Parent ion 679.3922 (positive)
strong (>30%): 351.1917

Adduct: [2M+Na]+
Formula: C17H24N6O
Instrument: Bruker timsTOF Pro 2
Collision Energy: 40 eV
Ccs: 255.8
